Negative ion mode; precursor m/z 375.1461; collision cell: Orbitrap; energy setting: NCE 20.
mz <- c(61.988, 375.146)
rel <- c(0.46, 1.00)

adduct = [M-H]-
candidate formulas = C21H20N4O3 (-0.4 ppm), C20H28Cl2F2 (-0.6 ppm), C14H20N10OS (-2.3 ppm), C12H28N2O9S (+4.9 ppm); 52 CHNOPSFCl formulas within 5 ppm
formula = C21H20N4O3
precursor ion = C21H19N4O3-
groups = amide; benzene ring; piperazine; pyrazole
smiles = O=C(c1ccc2c(c1)OCO2)N1CCN(c2cc(-c3ccccc3)[nH]n2)CC1
